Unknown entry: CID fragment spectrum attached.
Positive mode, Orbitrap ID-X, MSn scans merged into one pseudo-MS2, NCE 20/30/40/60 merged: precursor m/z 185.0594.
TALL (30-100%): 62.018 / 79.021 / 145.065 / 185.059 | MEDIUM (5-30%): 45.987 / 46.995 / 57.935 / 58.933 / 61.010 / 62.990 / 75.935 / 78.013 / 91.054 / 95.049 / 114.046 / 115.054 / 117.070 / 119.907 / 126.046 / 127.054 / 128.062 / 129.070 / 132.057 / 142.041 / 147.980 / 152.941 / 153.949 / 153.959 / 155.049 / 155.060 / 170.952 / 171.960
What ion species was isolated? [M+H-H2O]+. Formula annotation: C12H10O3. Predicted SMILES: COc1cc2ccccc2cc1C(=O)O. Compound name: 3-Methoxy-2-naphthoic acid.
